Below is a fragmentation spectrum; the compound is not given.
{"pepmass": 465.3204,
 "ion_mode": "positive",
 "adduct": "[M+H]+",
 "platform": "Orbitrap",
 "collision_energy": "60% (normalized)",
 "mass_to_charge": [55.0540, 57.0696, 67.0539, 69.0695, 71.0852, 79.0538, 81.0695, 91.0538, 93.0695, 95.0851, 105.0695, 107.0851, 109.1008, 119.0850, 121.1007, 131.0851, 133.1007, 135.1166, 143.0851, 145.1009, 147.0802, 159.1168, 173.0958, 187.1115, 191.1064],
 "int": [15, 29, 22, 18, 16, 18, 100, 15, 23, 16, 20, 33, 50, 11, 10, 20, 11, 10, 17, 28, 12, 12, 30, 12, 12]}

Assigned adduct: [M+H]+. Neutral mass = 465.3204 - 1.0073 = 464.3131 Da.
27 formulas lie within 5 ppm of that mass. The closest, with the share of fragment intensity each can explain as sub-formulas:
C27H44O6 -1.4 ppm, 100%
C28H45FO2S +1.5 ppm, 100%
C23H41ClN8 -2.5 ppm, 100%
C28H40N4O2 -4.3 ppm, 100%
C23H40N6O4 +4.3 ppm, 100%
Rather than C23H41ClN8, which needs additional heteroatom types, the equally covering C27H44O6 is selected (-1.4 ppm, RDBE 6).
Peak-by-peak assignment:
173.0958 C12H13O+, loss of C15H32O5
145.1009 C11H13+, loss of C16H32O6
109.1008 C8H13+, loss of C19H32O6
107.0851 C8H11+, loss of C19H34O6
93.0695 C7H9+, loss of C20H36O6
81.0695 C6H9+, loss of C21H36O6
57.0696 C4H9+, loss of C23H36O6; butyl cation
What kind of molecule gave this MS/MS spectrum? Lipids and lipid-like molecules / Steroids and steroid derivatives
Spectrum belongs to Ponasterone A (C27H44O6); structure given as C1(O)CC2C(=O)C=C3C(CCC4(C)C(C(C)(O)C(O)CCC(C)C)CCC34O)C2(C)CC1O.
Any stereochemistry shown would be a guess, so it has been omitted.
